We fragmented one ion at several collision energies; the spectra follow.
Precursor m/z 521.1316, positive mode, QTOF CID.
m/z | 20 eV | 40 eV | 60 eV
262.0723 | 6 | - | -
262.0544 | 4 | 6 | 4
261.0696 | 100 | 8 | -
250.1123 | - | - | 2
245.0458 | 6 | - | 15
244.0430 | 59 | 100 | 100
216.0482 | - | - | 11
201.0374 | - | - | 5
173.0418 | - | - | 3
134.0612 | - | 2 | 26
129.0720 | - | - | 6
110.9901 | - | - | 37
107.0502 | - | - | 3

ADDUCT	[2M+H]+
FORMULA	C13H12N2O2S
SMILES	NC(=O)c1cccc(CNC(=O)c2cccs2)c1
NAME	N-[(3-carbamoylphenyl)methyl]thiophene-2-carboxamide
